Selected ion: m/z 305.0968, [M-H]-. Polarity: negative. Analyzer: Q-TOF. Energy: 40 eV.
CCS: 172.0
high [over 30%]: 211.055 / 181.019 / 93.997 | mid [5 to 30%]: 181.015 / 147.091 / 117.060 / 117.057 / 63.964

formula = C15H18N2O3S
smiles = CNS(=O)(=O)c1ccc2c(c1)N(C(=O)C1=CCCC1)CC2
